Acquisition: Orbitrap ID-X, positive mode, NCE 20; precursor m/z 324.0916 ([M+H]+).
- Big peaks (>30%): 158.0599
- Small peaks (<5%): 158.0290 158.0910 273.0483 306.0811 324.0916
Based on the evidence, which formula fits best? C16H13N5OS
Note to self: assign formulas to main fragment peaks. 158.0599 C10H8NO+
Identify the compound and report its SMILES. Cn1ccc2c(C(=O)Nc3cn[nH]c3-c3nccs3)cccc21
